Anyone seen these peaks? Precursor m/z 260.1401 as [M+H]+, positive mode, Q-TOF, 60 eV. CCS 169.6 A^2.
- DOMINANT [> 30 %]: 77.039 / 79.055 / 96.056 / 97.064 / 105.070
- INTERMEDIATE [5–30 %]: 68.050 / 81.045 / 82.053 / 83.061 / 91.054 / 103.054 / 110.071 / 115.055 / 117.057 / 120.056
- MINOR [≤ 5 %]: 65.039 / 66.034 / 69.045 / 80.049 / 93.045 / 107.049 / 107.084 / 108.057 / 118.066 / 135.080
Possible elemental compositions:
C11H18FN3O3 (-1.5 ppm), C14H17N3O2 (+2.9 ppm), C7H14FN9O (+8.8 ppm); 12 CHNOPSFCl formulas within 10 ppm
Give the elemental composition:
C14H17N3O2
Elemental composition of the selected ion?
C14H18N3O2+
SMILES:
Cc1cc(C)cc(OCC(=O)Nc2cc(C)n[nH]2)c1
Give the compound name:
2-(3,5-dimethylphenoxy)-N-(3-methyl-1H-pyrazol-5-yl)acetamide
